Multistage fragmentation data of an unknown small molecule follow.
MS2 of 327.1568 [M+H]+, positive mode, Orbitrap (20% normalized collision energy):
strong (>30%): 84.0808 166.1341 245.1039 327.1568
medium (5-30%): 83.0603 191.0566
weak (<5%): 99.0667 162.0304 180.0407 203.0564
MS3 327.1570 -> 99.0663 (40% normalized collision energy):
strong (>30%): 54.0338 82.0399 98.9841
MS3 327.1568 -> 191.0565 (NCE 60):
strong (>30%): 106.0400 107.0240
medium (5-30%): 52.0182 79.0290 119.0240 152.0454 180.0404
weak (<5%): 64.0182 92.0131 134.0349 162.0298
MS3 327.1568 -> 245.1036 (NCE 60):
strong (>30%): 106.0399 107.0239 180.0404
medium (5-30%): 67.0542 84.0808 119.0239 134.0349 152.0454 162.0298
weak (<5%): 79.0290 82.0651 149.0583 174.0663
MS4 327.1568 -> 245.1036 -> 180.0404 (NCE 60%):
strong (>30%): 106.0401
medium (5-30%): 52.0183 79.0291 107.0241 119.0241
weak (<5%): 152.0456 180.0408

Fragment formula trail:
C16H19N6O2+ -(C8H12N2)-> C8H7N4O2+
C16H19N6O2+ -(C4H6N2)-> C12H13N4O2+
1. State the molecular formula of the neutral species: C16H18N6O2
2. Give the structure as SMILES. Cc1cnn(C2CCN(C(=O)c3ccnc4[nH]c(=O)[nH]c34)CC2)c1
